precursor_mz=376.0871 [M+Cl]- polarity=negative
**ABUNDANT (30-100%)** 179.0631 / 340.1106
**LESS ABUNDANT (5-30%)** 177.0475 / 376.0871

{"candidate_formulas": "C11H24N3O5PS (+0.8 ppm), C20H20ClNO2 (-1.6 ppm), C14H20F4NO2P (+2.7 ppm), C7H19ClF3N7O3 (-3.8 ppm), C13H16F5N3O2 (+4.2 ppm); 34 CHNOPSFCl formulas within 5 ppm", "formula": "C20H20ClNO2", "precursor_ion": "C20H20Cl2NO2-", "neutral_losses": "ClH (hydrogen chloride) to 340.1106", "smiles": "CC(=O)c1cccc(NC(=O)C2(c3ccc(Cl)cc3)CCCC2)c1", "instrument": "Orbitrap ID-X, MSn scans merged into one pseudo-MS2", "collision_energy": "merged NCE 15/20/40/60"}
